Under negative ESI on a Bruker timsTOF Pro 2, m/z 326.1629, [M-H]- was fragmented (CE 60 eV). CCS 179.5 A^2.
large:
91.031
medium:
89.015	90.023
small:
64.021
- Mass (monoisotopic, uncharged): 327.1695
- Give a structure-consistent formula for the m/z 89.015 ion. C5HN2-
- Assign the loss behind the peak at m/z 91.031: C12H17N3O2
- Which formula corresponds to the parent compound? C17H21N5O2
- Double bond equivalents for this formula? 10
- Give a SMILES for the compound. c1(C#N)ccc(C(=O)NCC2CCCOC2c2ccnn2CC)[nH]1
